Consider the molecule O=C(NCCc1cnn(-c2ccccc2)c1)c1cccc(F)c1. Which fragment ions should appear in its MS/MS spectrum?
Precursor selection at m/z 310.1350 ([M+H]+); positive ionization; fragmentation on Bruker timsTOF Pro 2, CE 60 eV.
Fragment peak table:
mz = 74.015, I = 0.06 | mz = 75.023, I = 0.14 | mz = 77.039, I = 0.35 | mz = 91.054, I = 0.06 | mz = 95.029, I = 1.00 | mz = 104.049, I = 0.09 | mz = 115.054, I = 0.06 | mz = 116.050, I = 0.03 | mz = 117.057, I = 0.04 | mz = 117.070, I = 0.03 | mz = 123.025, I = 0.26 | mz = 127.055, I = 0.07 | mz = 128.053, I = 0.05 | mz = 130.065, I = 0.11 | mz = 143.073, I = 0.07 | mz = 144.081, I = 0.05 | mz = 155.061, I = 0.08 | mz = 156.068, I = 0.04 | mz = 169.077, I = 0.03 | mz = 171.092, I = 0.03
